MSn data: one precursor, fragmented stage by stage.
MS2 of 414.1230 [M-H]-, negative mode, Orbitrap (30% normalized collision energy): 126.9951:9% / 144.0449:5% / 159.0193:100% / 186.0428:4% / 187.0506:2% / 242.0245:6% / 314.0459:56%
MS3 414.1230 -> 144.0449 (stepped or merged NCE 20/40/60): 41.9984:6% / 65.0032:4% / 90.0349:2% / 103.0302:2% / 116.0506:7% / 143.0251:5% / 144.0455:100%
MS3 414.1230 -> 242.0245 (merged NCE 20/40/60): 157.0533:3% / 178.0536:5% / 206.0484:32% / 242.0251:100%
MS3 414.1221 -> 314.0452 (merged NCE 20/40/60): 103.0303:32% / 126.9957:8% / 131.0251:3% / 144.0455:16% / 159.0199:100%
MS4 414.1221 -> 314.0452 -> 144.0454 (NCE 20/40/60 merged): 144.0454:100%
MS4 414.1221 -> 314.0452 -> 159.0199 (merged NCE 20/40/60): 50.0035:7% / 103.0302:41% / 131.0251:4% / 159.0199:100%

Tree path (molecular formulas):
C21H21ClN3O4- -(C12H15ClN2O3)-> C9H6NO-
Give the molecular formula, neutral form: C21H22ClN3O4. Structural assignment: c1cc2onc(CN3CCOCC3)c2cc1NC(=O)C(C)Oc1ccccc1Cl.
